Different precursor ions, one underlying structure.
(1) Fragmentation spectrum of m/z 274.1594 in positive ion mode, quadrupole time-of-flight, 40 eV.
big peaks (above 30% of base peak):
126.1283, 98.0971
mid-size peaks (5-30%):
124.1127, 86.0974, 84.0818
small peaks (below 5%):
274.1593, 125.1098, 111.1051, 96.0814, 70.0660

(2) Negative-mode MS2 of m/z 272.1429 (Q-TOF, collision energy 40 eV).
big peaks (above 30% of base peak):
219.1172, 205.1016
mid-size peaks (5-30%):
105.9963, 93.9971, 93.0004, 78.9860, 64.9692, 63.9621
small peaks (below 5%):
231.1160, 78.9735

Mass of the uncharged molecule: 273.1521 from 274.1594 as [M+H]+; 273.1502 from 272.1429 as [M-H]-.
{"formula": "C12H23N3O2S", "fragments": "from the [M+H]+ precursor, 126.1283 C8H16N+, 124.1127 C8H14N+, 98.0971 C6H12N+, 86.0974 C5H12N+, 84.0818 C5H10N+", "smiles": "CC(CN1CCCCC1)NS(=O)(=O)CCCC#N", "name": "3-cyano-N-[1-(piperidin-1-yl)propan-2-yl]propane-1-sulfonamide"}
